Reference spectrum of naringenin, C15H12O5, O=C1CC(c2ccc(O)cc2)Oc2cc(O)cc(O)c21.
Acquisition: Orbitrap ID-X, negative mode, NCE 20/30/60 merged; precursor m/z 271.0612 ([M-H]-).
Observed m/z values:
strong [> 30 %]: 119.050 [C8H7O-], 151.003 [C7H3O4-], 271.060 [C15H11O5-]. medium [5–30 %]: 63.024 [C5H3-], 65.003, 83.013, 93.034 [C6H5O-], 107.013 [C6H3O2-], 177.019 [C9H5O4-]. weak [≤ 5 %]: 41.003 [C2HO-], 165.019 [C8H5O4-], 169.014, 187.040.
